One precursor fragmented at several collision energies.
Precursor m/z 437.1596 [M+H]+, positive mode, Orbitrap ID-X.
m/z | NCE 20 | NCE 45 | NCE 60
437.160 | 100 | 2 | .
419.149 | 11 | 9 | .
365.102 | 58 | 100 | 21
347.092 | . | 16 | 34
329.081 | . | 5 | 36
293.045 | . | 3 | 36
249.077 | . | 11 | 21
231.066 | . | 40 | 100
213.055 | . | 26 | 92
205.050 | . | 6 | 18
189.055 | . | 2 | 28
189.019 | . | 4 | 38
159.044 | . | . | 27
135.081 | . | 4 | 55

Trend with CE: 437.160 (C25H25O7+) dominant early, 231.066 (C13H11O4+) dominant late.
{"fragments": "419.149 C25H23O6+, 365.102 C21H17O6+, 347.092 C21H15O5+, 329.081 C21H13O4+, 293.045 C17H9O5+, 249.077 C13H13O5+, 231.066 C13H11O4+, 213.055 C13H9O3+", "formula": "C25H24O7", "np_class": "Shikimates and Phenylpropanoids; Isoflavonoids; Coumaronochromones", "smiles": "CC(C)=CCc1c2c(c(O)c3c1OC1Oc4cc(O)ccc4C1(O)C3=O)C=CC(C)(C)O2", "name": "Erysenegalensein J"}
